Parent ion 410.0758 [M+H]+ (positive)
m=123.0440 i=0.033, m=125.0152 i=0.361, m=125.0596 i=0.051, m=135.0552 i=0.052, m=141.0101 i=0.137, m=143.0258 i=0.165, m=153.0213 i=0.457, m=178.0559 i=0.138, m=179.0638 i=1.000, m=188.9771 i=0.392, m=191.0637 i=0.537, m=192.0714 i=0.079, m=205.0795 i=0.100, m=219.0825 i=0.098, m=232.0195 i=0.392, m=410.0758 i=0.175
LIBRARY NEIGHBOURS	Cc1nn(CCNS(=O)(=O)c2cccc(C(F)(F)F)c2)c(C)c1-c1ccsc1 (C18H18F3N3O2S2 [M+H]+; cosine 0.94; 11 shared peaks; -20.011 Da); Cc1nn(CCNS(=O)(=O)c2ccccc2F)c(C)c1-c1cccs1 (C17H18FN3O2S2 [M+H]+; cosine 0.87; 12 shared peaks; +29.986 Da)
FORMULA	C18H20ClN3O2S2
RDBE	10
SMILES	Cc1nn(CCNS(=O)(=O)c2cccc(Cl)c2C)c(C)c1-c1ccsc1
INSTRUMENT	Orbitrap ID-X
COLLISION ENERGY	45% (normalized)
